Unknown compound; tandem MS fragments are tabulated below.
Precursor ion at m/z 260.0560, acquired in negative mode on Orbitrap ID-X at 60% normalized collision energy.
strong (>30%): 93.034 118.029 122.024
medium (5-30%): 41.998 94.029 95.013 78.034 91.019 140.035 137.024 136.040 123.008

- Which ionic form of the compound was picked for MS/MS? [M-H]-
- Neutral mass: 261.0637
- Elemental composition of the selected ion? C13H10NO5-
- What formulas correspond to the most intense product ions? 122.024 C6H4NO2-; 118.029 C7H4NO-; 93.034 C6H5O-
- Propose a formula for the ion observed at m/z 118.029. C7H4NO-
- Mass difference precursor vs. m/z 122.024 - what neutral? C7H6O3
- Signature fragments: 41.998 = cyanate
- Predicted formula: C13H11NO5
- Hydrogen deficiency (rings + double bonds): 9
- Substructures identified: amide, ketone, phenol, alcohol, benzene ring, epoxide
- Molecular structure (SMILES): O=C(NC1=CC(=O)C2OC2C1O)c1ccccc1O
- Exam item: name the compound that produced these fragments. (+)-DHMEQ
